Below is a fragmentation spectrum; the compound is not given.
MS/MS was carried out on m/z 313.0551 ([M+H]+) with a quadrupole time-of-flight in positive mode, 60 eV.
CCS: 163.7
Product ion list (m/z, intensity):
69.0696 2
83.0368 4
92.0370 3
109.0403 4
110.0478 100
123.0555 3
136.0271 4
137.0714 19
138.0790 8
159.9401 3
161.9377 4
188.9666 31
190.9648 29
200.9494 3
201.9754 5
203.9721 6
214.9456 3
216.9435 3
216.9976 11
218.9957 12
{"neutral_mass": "312.0473", "precursor_ion": "C13H18BrN2O2+", "fragments": "216.9976 C7H10BrN2O+; 201.9754 C6H7BrN2O+; 188.9666 C5H6BrN2O+; 138.0790 C7H10N2O+; 137.0714 C7H9N2O+; 83.0368 C4H5NO+", "formula": "C13H17BrN2O2", "rdbe": "6", "groups": "amide; pyridine; aryl bromide", "smiles": "CCn1cc(Br)c(=O)c(NC(=O)C(C)C2CC2)c1"}
